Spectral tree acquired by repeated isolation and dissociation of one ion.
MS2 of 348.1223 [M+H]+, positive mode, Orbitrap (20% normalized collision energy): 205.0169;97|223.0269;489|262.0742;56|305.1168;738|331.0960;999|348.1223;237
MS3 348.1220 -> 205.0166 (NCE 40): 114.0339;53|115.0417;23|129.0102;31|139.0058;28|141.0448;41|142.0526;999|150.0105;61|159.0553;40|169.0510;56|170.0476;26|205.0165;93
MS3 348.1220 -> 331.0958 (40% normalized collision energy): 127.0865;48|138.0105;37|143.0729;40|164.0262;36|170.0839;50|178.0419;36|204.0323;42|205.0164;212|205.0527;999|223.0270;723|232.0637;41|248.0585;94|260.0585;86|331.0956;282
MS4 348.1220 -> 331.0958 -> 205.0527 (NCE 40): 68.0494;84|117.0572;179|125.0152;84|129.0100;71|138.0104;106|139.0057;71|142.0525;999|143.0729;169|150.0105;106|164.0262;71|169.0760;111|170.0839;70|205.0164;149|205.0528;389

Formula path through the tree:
C16H19ClN5O2+ -(C6H13N3O)-> C10H6ClN2O+
C16H19ClN5O2+ -(H3N)-> C16H16ClN4O2+
So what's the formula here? C16H18ClN5O2. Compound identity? 4-[1-(4-chlorophenyl)-1H-pyrazole-3-carbonyl]-1,4-diazepane-1-carboxamide. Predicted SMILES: NC(=O)N1CCCN(C(=O)c2ccn(-c3ccc(Cl)cc3)n2)CC1.
